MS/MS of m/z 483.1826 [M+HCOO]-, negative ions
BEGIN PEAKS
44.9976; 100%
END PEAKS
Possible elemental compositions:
C14H28ClFN10OS (+0.7 ppm), C22H26N6O2S (+1.4 ppm), C19H30ClF3N4S (+2.8 ppm), C14H31FN2O12 (-3.9 ppm), C17H32ClF4N2O2P (+4.1 ppm); 94 CHNOPSFCl formulas within 5 ppm
Formula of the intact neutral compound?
C22H26N6O2S
Structure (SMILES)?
CCn1cc(S(=O)(=O)N2CC3CN(c4ccc(-c5ccccc5)nn4)CC3C2)nc1C
Instrument:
Orbitrap ID-X
Which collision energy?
NCE 15%
